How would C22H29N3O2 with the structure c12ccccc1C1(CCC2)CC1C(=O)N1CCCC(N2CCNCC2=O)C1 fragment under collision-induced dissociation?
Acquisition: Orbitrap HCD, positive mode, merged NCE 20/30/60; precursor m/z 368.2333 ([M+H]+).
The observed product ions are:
**Dominant (30-100%)** 84.0807 157.0647 184.1445 368.2324
**Intermediate (5-30%)** 56.0495 129.0699 135.0917 143.0856 157.1012 167.0856 185.0962 290.2228
**Minor (0-5%)** 128.0620 141.0699 152.0620
